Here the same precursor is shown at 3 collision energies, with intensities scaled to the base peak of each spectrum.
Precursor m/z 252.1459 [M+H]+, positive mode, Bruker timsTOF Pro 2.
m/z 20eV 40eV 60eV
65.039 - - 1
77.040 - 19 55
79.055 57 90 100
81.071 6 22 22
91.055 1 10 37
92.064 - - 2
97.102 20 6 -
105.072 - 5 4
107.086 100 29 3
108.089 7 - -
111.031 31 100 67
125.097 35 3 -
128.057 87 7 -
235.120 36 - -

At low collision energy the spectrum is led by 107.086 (C8H11+); at high energy, 79.055 (C6H7+) takes over.
- Deduce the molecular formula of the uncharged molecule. C11H17N5O2
- SMILES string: NC(=O)c1n[nH]nc1NC(=O)CCC1CCCC1
- Annotated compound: 4-(3-cyclopentylpropanamido)-1H-1,2,3-triazole-5-carboxamide
